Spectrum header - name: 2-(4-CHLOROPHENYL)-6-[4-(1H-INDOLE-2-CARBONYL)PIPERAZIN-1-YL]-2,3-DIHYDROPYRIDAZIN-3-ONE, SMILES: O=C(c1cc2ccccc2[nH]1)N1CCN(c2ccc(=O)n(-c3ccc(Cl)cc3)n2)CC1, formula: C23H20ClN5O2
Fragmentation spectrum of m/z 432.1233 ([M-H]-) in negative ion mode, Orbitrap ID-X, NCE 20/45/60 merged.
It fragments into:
432.122,1000;116.050,957;185.071,680;220.027,363;292.063,361;41.998,285;221.011,183;363.064,171
